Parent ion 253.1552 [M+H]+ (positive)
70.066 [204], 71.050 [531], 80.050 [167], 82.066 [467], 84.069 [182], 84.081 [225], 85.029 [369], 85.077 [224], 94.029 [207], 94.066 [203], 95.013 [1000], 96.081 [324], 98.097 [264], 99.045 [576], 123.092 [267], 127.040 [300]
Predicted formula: C13H20N2O3
Interpreted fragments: 127.040 C6H7O3+; 123.092 C7H11N2+; 99.045 C5H7O2+; 96.081 C6H10N+; 95.013 C5H3O2+; 85.029 C4H5O2+; 82.066 C5H8N+; 71.050 C4H7O+
Best-matching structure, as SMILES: COC(=O)C1CC1C(=O)N1CCN(C2CC2)CC1
Instrument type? Bruker timsTOF Pro 2
Which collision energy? 60 eV
Collision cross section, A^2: 151.6
